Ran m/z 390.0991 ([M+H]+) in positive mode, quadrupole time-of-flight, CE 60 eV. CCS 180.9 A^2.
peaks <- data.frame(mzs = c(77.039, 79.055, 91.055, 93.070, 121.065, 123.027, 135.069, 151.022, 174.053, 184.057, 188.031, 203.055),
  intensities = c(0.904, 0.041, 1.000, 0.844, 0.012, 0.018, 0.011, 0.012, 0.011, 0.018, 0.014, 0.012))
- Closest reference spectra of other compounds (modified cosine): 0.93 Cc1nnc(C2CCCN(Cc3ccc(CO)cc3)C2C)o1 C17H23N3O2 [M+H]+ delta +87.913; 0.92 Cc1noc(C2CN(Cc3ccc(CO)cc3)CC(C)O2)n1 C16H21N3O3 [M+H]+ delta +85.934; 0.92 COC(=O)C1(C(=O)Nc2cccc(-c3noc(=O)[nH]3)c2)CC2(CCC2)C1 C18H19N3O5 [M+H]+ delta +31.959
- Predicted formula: C17H18F3NO4S
- Precursor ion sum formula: C17H19F3NO4S+
- Putative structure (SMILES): O=C(C1CC12CCS(=O)(=O)CC2)N1CCOc2ccc(C(F)(F)F)cc21
